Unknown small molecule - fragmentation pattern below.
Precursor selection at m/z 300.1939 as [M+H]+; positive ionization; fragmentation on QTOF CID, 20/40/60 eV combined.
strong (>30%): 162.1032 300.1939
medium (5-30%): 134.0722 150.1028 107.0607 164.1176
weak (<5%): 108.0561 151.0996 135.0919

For [M+H]+ the neutral molecule weighs 300.1939 - 1.0073 = 299.1866.
Candidates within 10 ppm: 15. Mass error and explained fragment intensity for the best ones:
C12H22FN7O -1.2 ppm, 96%
C15H21N7 +2.6 ppm, 94%
C12H25N7S -8.7 ppm, 94%
Tied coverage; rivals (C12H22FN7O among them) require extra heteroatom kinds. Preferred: C15H21N7, +2.6 ppm, RDBE 9.
Diagnostic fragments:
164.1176 C9H14N3+, loss of C6H8N4
162.1032 C9H12N3+, loss of C6H10N4
150.1028 C8H12N3+, loss of C7H10N4
134.0722 C7H8N3+, loss of C8H14N4
108.0561 C5H6N3+, loss of C10H16N4
107.0607 C6H7N2+, loss of C9H15N5
Name: N-{[2-(pyrrolidin-1-yl)pyrimidin-5-yl]methyl}-5H,6H,7H,8H-[1,2,4]triazolo[1,5-a]pyridin-6-amine; Formula: C15H21N7; SMILES: n1cnc2n1CC(NCc1cnc(N3CCCC3)nc1)CC2
